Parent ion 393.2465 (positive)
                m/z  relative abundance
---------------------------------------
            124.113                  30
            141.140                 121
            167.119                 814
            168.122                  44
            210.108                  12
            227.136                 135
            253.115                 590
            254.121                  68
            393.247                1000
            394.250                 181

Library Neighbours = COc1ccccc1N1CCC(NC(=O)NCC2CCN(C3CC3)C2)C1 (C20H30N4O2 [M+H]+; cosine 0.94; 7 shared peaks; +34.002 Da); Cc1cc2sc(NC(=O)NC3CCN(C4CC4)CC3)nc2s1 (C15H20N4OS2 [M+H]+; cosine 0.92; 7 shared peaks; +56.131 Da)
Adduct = [M+H]+
Candidate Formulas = C21H30F2N4O (+1.2 ppm), C20H35ClF2N2O (-3.5 ppm), C20H38Cl2N2O (+7.9 ppm), C19H32N6OS (+8.7 ppm); 41 CHNOPSFCl formulas within 10 ppm
Formula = C21H30F2N4O
Name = 1-(1-cyclopropylpiperidin-4-yl)-3-{1-[(3,4-difluorophenyl)methyl]piperidin-4-yl}urea
Smiles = c1(F)ccc(CN2CCC(NC(=O)NC3CCN(C4CC4)CC3)CC2)cc1F
Instrument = Bruker timsTOF Pro 2
Collision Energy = 20 eV
Ccs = 204.6
